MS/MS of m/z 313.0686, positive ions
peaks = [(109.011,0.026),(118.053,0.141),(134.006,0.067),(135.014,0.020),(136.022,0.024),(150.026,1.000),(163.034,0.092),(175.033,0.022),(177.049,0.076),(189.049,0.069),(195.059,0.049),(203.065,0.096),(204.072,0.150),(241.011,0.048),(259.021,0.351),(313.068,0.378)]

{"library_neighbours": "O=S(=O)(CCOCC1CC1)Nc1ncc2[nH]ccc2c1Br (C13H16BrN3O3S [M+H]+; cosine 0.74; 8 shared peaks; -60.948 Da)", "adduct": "[M+H]+", "neutral_mass": "312.0602", "formula": "C13H16N2O3S2", "smiles": "O=S(=O)(CCOCC1CC1)Nc1nsc2ccccc12", "instrument": "Bruker timsTOF Pro 2", "collision_energy": "20/40/60 eV combined", "ccs": "164.7"}
